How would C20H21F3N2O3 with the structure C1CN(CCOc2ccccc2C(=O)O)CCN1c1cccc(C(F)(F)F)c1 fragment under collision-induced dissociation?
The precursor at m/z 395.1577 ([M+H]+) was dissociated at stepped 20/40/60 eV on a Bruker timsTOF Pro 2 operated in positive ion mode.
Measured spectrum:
small (below 5%): m/z 377.1476; 213.0642; 255.1101; 214.0807; 212.0676; 131.0691; 256.1165
medium (5-30%): m/z 84.0806; 228.0871; 145.0262; 227.0792; 188.0684
large (above 30% of base peak): m/z 395.1586; 200.0685; 257.1262; 172.0373
Collision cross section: 192.6
